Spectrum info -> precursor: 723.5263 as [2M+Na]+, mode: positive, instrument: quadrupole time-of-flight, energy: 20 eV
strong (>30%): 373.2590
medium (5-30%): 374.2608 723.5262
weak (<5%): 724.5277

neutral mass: 350.2682
formula: C19H34N4O2
